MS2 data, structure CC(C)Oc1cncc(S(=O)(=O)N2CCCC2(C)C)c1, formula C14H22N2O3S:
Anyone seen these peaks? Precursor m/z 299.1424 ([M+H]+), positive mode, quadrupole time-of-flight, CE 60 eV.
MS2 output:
+++ (>30%): 81.0702 [C6H9+], 94.0292 [C5H4NO+], 95.0369 [C5H5NO+], 175.0181 | ++ (5-30%): 79.0545 [C6H7+], 98.0969 [C6H12N+], 112.0397 | + (<5%): 67.0418 [C4H5N+], 76.0182 [C5H2N+], 77.0389, 83.0368, 84.0449, 84.0811 [C5H10N+], 110.0475, 177.0148
